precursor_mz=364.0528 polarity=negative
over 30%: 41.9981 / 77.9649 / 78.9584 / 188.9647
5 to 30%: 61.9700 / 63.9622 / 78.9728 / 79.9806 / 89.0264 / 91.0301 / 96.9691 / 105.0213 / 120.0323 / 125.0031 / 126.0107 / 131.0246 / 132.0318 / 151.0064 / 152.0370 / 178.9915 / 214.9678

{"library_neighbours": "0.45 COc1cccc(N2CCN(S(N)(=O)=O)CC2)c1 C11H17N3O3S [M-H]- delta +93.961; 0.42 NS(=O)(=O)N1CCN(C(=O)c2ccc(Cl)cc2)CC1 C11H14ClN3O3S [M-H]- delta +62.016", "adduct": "[M-H]-", "candidate_formulas": "C16H16ClN3O3S (0.0 ppm), C13H10F2N7O2P (-0.2 ppm), C14H18ClFNO5P (+1.5 ppm), C10H20FNO8S2 (-3.7 ppm); 68 CHNOPSFCl formulas within 5 ppm", "formula": "C16H16ClN3O3S", "fragments": "214.9678 C7H4ClN2O2S-, 79.9806 H2NO2S-, 78.9728 HNO2S-, 77.9649 NO2S-, 41.9981 CNO-", "diagnostic_ions": "41.9981 = cyanate", "rdbe": "10", "class": "Benzenesulfonamides", "groups": "amide; aniline nitrogen; sulfonamide; benzene ring; aryl chloride", "smiles": "CC1Cc2ccccc2N1NC(=O)c1ccc(Cl)c(S(N)(=O)=O)c1", "name": "Indapamide", "instrument": "Orbitrap ID-X", "collision_energy": "60% (normalized)"}
